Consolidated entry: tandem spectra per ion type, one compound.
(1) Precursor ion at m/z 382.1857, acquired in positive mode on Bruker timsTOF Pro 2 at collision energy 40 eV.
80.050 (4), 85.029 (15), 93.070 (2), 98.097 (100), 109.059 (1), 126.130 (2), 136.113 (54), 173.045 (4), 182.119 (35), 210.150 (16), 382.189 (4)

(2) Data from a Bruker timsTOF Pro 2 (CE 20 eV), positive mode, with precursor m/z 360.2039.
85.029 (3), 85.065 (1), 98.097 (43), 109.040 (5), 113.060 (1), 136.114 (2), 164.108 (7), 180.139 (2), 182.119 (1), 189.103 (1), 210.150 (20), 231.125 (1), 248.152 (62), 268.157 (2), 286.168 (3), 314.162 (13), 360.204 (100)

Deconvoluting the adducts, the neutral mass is 359.1965 from 382.1857 as [M+Na]+; 359.1966 from 360.2039 as [M+H]+.
Neutral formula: C18H25N5O3. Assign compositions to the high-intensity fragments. from the [M+H]+ precursor, 314.162 C16H20N5O2+; 248.152 C12H18N5O+; 210.150 C12H20NO2+; 164.108 C10H14NO+; 98.097 C6H12N+. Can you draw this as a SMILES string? CCOC1CC1C(=O)N1CCCCCC1c1noc(-c2cnn(C)c2)n1.
